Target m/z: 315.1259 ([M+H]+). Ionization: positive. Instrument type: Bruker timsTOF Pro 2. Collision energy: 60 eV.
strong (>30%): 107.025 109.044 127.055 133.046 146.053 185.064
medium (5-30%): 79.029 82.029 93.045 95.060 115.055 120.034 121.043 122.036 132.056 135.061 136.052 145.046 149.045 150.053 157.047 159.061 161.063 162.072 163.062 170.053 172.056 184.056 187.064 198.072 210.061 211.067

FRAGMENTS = 146.053 C10H7F+, 133.046 C9H6F+, 127.055 C10H7+
DIAGNOSTIC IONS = 109.044 = fluorobenzyl
FORMULA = C16H15FN4O2
RDBE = 11
SMILES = Cc1noc2ncnc(N3CC(O)CC3c3ccc(F)cc3)c12
